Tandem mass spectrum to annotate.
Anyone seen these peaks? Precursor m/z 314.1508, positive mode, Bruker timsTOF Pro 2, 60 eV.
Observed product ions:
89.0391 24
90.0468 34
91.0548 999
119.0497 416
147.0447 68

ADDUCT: [M+H]+
FORMULA: C17H19N3O3
SMILES: O=C(NC1CCCC1Oc1cn[nH]c1)c1ccc2c(c1)COC2
